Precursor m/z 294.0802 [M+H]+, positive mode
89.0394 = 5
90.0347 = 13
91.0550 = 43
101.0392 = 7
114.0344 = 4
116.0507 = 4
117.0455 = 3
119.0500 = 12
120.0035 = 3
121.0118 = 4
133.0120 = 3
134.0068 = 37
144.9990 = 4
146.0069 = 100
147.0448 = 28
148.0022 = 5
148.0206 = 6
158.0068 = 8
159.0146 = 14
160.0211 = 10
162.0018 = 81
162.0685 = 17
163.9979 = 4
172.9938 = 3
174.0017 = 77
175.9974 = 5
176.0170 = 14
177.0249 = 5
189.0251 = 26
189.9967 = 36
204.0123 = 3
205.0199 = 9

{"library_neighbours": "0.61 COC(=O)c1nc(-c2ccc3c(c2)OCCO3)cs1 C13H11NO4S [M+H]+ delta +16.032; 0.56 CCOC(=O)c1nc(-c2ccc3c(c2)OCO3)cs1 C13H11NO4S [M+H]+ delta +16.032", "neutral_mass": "293.0722", "formula": "C14H15NO4S", "precursor_ion": "C14H16NO4S+", "fragments": "189.0251 C10H7NOS+; 174.0017 C9H4NOS+; 91.0550 C7H7+", "smiles": "CCOC(=O)c1nc(-c2ccc(OC)c(OC)c2)cs1", "name": "ethyl 4-(3,4-dimethoxyphenyl)-1,3-thiazole-2-carboxylate", "instrument": "Bruker timsTOF Pro 2", "collision_energy": "60 eV", "ccs": "168.1"}
